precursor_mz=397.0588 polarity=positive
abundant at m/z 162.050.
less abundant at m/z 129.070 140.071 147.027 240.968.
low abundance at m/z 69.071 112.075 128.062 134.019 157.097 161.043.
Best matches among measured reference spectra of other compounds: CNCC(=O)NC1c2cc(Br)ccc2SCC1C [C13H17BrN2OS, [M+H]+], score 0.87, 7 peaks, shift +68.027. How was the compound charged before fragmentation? [M+H]+. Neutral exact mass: 396.0507. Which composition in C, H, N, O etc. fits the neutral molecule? C17H21BrN2O2S. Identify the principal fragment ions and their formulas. 240.968 C10H10BrS+, 162.050 C10H10S+, 157.097 C7H13N2O2+, 147.027 C9H7S+, 140.071 C7H10NO2+. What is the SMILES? CC1CC(C(=O)NC2c3cc(Br)ccc3SCC2C)CC(=O)N1. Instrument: Bruker timsTOF Pro 2. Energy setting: 40 eV. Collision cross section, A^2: 183.9.
